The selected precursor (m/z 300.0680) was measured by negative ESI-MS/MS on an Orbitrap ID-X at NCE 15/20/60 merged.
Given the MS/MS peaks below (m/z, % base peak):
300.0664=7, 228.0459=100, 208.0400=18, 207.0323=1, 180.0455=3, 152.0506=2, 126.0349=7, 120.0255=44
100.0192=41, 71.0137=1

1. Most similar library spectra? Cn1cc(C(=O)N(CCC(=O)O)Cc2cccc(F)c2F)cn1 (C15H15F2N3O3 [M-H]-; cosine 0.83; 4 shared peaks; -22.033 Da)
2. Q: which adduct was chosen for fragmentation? [M-H]-
3. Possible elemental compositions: C8H14ClF2N5O3 (-0.2 ppm), C16H12FNO4 (+0.8 ppm), C14H14F3NOS (+1.5 ppm), C12H17ClN3O2P (+1.9 ppm), C19H11NO3 (+4.6 ppm); 24 CHNOPSFCl formulas within 5 ppm
4. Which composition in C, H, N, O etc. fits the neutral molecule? C16H12FNO4
5. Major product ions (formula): 208.0400 C13H6NO2-; 180.0455 C12H6NO-; 120.0255 C7H3FN-; 100.0192 C7H2N-
6. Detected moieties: carboxylic acid, nitrile, benzene ring, aryl fluoride
7. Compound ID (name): Cyhalofop
8. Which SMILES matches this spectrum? CC(Oc1ccc(Oc2ccc(C#N)cc2F)cc1)C(=O)O
